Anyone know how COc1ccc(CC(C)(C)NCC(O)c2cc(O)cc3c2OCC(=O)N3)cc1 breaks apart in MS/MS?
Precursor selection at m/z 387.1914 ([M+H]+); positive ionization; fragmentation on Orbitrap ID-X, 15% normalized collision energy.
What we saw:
{"ions": [[163.1117, 1000, "C11H15O+"], [207.0764, 662, "C10H11N2O3+"], [225.0869, 425, "C10H13N2O4+"], [387.1907, 754, "C21H27N2O5+"]]}
